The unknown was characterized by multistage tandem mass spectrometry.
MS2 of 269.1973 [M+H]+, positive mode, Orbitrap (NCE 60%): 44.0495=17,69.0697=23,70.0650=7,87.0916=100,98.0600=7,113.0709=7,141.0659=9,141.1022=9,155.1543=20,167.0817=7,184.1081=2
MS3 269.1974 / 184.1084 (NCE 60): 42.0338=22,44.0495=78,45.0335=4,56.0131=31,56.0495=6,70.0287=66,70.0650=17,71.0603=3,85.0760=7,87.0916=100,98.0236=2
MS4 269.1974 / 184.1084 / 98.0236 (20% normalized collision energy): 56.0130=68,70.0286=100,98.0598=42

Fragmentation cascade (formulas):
C13H25N4O2+, minus C5H11N gives C8H14N3O2+, minus C4H10N2 gives C4H4NO2+
1. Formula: C13H24N4O2
2. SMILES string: NC(=O)NCCC(=O)N1CCN(C2CCCC2)CC1
